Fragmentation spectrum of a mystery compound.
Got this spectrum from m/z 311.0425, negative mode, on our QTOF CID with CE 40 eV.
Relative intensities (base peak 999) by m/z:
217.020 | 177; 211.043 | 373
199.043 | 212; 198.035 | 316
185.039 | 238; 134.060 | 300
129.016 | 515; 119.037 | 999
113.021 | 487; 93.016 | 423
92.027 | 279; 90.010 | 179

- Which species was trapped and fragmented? [M-H]-
- Formula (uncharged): C12H10F2N4O2S
- Best-matching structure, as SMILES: CCn1ncc(C#N)c1NS(=O)(=O)c1c(F)cccc1F
